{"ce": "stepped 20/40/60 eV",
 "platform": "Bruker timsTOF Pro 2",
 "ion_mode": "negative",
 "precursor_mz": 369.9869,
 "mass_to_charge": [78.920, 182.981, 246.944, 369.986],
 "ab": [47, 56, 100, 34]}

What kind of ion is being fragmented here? [M-H]-
What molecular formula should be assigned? C13H14BrN3O3S
What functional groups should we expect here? sulfone, benzene ring, aryl bromide
Any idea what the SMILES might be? C=CCn1c(S(=O)(=O)Cc2ccc(Br)cc2C)n[nH]c1=O
